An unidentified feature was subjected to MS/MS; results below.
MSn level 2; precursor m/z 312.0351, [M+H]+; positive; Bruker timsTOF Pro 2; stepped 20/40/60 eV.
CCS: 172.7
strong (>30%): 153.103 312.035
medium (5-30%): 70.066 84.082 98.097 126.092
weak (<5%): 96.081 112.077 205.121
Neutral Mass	311.0269
Precursor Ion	C12H15BrN3O2+
Fragments	98.097 C6H12N+, 84.082 C5H10N+, 70.066 C4H8N+
Diagnostic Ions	84.082 = tetrahydropyridinium (piperidine type)
Formula	C12H14BrN3O2
Rdbe	7
Groups	tertiary amine, piperidine, furan, aryl bromide
Smiles	CN1CCCC(c2nc(-c3ccc(Br)o3)no2)C1
